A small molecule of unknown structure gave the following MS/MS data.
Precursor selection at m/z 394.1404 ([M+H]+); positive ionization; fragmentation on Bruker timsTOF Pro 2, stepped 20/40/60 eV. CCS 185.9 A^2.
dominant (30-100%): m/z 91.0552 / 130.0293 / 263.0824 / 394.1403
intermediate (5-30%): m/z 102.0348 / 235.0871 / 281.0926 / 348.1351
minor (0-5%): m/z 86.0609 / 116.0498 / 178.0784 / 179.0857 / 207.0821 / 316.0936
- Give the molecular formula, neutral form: C21H19N3O5
- Annotated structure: C1(C(=O)O)CN(C(=O)c2nn(Cc3ccccc3)c(=O)c3ccccc23)CCO1
